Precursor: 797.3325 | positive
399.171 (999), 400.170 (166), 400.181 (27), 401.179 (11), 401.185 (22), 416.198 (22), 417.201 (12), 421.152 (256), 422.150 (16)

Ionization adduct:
[2M+H]+
Formula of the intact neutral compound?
C25H22N2O3
Which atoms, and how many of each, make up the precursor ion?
C50H45N4O6+
Instrument:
Bruker timsTOF Pro 2
CE:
20 eV
Collision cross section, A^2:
270.6
